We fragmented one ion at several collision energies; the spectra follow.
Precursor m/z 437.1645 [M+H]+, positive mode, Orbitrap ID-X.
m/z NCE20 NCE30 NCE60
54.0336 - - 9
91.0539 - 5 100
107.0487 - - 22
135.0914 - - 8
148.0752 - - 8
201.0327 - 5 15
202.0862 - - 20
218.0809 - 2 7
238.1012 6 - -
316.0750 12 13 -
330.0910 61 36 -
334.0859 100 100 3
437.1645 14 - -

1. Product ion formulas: 330.0910 C16H16N3O3S+; 316.0750 C15H14N3O3S+; 91.0539 C7H7+
2. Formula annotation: C23H24N4O3S
3. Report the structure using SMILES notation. c1(C)cc(NC(=O)c2cnc(SCC(=O)NCc3ccccc3)n(C)c2=O)ccc1C
